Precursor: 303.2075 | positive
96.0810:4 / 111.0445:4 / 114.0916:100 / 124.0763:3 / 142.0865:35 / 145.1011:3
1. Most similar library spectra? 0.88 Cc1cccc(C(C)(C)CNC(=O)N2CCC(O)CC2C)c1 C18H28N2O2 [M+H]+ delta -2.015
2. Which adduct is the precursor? [M+H]+
3. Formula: C18H26N2O2
4. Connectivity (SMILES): CNC(=O)CCCCC(=O)N1CC(C)(C)C1c1ccccc1
5. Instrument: Bruker timsTOF Pro 2
6. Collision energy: 40 eV
7. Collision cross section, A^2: 175.5
